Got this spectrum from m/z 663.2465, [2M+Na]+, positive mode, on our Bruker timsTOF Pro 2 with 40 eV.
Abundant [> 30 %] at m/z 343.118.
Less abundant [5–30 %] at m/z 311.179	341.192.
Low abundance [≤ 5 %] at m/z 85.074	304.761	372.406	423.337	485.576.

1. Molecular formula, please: C15H17FN4O3
2. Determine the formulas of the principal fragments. 343.118 C15H17FN4NaO3+
3. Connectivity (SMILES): Cn1cnnc1C1CN(C(=O)COc2ccccc2F)CCO1
